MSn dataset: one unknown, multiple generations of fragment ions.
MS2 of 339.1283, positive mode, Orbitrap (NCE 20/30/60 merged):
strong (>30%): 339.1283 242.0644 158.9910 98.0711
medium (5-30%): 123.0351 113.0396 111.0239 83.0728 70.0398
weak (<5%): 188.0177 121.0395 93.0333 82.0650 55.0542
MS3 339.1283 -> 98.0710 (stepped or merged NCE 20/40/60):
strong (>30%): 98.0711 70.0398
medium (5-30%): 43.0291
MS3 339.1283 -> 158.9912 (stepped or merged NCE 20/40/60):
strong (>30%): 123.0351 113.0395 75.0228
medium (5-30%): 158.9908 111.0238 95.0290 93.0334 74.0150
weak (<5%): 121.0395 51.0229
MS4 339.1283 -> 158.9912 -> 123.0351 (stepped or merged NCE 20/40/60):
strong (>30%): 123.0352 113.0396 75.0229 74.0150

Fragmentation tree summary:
C15H20FN4O2S+ -(C11H12FNO2S)-> C4H8N3+
C15H20FN4O2S+ -(C9H16N4)-> C6H4FO2S+
Q: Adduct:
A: [M+H]+
Q: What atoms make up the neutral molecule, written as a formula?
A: C15H19FN4O2S
Q: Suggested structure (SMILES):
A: CCn1cnnc1C1CCCCN1S(=O)(=O)c1ccccc1F
Q: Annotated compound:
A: 2-(4-ETHYL-4H-1,2,4-TRIAZOL-3-YL)-1-(2-FLUOROBENZENESULFONYL)PIPERIDINE
